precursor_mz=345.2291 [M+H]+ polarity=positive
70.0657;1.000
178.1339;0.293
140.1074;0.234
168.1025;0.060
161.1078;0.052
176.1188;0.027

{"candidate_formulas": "C10H30FN8O2P (+1.4 ppm), C16H29FN4O3 (-1.6 ppm), C19H28N4O2 (+1.7 ppm), C9H29FN10OS (-3.6 ppm); 24 CHNOPSFCl formulas within 10 ppm", "formula": "C19H28N4O2", "precursor_ion": "C19H29N4O2+", "fragments": "178.1339 C10H16N3+, 168.1025 C9H14NO2+, 161.1078 C10H13N2+, 140.1074 C8H14NO+, 70.0657 C4H8N+", "smiles": "CCCC(=O)N1CCCC1C(=O)N1CCC(c2nccc(C)n2)CC1", "instrument": "Bruker timsTOF Pro 2", "collision_energy": "40 eV", "ccs": "181.0"}
